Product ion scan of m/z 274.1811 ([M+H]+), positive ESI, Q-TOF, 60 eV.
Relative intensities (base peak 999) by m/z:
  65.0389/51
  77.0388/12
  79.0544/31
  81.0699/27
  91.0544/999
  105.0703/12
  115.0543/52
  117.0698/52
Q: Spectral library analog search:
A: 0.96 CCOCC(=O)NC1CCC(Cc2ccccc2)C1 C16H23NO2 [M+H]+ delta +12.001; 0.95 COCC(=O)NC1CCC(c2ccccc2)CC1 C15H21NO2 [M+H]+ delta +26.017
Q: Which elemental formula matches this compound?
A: C17H23NO2
Q: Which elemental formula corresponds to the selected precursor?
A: C17H24NO2+
Q: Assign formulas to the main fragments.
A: 117.0698 C9H9+, 115.0543 C9H7+, 91.0544 C7H7+, 79.0544 C6H7+, 65.0389 C5H5+
Q: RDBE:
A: 7
Q: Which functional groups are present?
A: amide, benzene ring
Q: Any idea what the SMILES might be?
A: O=C(NCC1(c2ccccc2)CCCC1)C1CCOC1
